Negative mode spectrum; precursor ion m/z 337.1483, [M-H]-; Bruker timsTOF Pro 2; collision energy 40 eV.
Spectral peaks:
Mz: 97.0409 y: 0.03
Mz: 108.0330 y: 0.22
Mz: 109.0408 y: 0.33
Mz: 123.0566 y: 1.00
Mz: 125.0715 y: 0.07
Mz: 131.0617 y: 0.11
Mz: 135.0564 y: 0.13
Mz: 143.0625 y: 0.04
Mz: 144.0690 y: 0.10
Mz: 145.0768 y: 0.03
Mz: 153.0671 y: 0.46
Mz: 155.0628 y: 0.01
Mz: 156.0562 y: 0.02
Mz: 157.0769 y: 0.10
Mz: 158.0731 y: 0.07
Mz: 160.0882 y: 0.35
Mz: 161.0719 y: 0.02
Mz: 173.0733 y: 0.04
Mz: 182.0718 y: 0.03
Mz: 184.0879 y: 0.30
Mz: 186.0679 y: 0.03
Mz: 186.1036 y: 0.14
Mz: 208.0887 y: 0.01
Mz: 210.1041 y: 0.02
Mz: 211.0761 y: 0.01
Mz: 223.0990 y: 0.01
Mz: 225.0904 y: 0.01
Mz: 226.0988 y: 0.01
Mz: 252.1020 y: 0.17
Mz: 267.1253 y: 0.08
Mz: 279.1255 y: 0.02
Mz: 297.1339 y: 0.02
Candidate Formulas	C16H20F2N4O2 (+0.4 ppm), C18H24ClFN2O (-1.6 ppm), C12H27N4O3PS (+4.2 ppm), C18H23FO5 (+7.8 ppm), C15H28Cl2N2O2 (+8.3 ppm); 46 CHNOPSFCl formulas within 10 ppm
Formula	C16H20F2N4O2
Smiles	Cc1ccc2[nH]c(CNC(=O)C3COCCN3CC(F)F)nc2c1
